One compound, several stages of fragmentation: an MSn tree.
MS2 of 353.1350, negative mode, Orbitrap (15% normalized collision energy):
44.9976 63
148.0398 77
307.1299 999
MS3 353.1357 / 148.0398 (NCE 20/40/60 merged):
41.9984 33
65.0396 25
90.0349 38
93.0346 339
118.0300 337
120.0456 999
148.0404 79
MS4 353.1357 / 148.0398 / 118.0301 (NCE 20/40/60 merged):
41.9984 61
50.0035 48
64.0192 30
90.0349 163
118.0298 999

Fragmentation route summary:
C16H21N2O7-, minus C8H15NO5 gives C8H6NO2-, minus CH2O gives C7H4NO-
- Determine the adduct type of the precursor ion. [M+HCOO]-
- Which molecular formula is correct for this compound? C15H20N2O5
- Structure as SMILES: COCCC(C)(O)CNC(=O)Cn1c(=O)oc2ccccc21
